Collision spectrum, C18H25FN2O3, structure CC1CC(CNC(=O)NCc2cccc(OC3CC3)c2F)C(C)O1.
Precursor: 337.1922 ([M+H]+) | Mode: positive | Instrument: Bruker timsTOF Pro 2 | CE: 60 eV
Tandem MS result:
91.055   64, 95.086   18 C7H11+, 96.038   18 C6H5F+, 109.045   48 C7H6F+, 115.055   100 C9H7+, 117.070   32 C9H9+, 125.040   23 C7H6FO+, 145.065   29 C10H9O+
